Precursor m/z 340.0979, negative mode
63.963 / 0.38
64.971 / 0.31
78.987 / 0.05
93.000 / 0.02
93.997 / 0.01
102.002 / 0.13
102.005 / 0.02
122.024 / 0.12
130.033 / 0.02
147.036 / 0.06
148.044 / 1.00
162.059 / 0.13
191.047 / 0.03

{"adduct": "[M-H]-", "formula": "C14H19N3O5S", "fragments": "162.059 C6H12NO2S-, 148.044 C5H10NO2S-, 102.002 C3H4NOS-, 64.971 HO2S-, 63.963 O2S-", "smiles": "O=C(NCCS(=O)(=O)NCC1CCC1)c1ccc([N+](=O)[O-])cc1", "instrument": "Bruker timsTOF Pro 2", "collision_energy": "40 eV", "ccs": "176.7"}
